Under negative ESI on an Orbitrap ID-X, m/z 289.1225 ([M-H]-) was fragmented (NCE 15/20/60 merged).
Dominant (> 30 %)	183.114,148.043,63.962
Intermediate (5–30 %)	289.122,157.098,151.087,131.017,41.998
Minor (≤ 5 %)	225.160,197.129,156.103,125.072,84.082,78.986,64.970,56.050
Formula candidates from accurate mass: C12H22N2O4S (-0.9 ppm), C15H18F4O (+1.4 ppm), C10H16F2N6O2 (-1.7 ppm), C12H19F5O2 (-2.6 ppm), C9H20F2N2O6 (+2.9 ppm); 12 CHNOPSFCl formulas within 5 ppm. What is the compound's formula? C12H22N2O4S. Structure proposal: C(NC(=O)N1CCS(=O)(=O)CC1C)C1(OC)CCC1.
